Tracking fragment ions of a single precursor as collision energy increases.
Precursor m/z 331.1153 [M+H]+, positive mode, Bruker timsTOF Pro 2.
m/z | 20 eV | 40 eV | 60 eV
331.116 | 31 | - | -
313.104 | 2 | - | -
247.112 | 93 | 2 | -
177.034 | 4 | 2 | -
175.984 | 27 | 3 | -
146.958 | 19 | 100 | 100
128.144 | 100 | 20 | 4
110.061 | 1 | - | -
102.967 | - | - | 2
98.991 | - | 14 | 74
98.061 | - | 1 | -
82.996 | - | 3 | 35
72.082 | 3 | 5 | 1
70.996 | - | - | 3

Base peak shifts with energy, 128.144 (C8H18N+) first, then 146.958 (C4H3O2S2+) at the top of the ramp.
Q: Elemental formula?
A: C14H22N2O3S2
Q: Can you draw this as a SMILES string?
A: CC(C)CCN(C(=O)CNS(=O)(=O)c1cccs1)C1CC1
